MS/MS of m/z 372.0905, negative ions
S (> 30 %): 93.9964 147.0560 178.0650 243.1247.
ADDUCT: [M+Cl]-
FORMULA: C14H19N5O3S
SMILES: CNS(=O)(=O)N1CCN(C(=O)Cc2c[nH]c3ncccc23)CC1
INSTRUMENT: Orbitrap ID-X
COLLISION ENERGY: 60% (normalized)
